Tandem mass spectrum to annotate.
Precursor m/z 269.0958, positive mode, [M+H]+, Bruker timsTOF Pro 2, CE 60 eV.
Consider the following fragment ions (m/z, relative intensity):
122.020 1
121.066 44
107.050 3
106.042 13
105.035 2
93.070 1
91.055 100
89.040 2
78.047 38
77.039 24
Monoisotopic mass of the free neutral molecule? 268.0882. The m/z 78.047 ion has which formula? C6H6+. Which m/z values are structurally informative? 91.055 = benzyl/tropylium, 77.039 = phenyl. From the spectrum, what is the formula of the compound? C12H16N2O3S. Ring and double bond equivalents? 6. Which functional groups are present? amide, methoxy, urea, thioether, benzene ring. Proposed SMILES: COc1cccc(CSC(C)C(=O)NC(N)=O)c1.
